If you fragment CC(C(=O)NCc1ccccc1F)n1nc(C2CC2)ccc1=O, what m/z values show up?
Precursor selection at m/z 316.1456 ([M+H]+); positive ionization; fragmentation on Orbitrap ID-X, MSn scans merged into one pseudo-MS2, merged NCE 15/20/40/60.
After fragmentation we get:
|peak_mz|norm. int.|
|-----|-----|
|191.0814|52|
|163.0866|100|
|137.0709|7|
|121.0521|6|
|93.0572|10|
|92.0494|7|
|67.0542|3|
|65.0385|8|
